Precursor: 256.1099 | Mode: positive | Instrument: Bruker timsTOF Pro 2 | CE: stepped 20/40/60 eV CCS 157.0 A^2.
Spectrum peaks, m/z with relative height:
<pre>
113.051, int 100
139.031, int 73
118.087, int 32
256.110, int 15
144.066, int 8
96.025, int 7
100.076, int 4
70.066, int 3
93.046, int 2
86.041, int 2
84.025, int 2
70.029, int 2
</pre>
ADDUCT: [M+H]+
FRAGMENTS: 144.066 C6H10NO3+; 139.031 C6H4FN2O+; 118.087 C5H12NO2+; 113.051 C5H6FN2+; 100.076 C5H10NO+; 96.025 C5H3FN+
FORMULA: C11H14FN3O3
GROUPS: alcohol, urea, pyridine, morpholine, aryl fluoride
SMILES: O=C(Nc1ccncc1F)N1CCOCC1CO
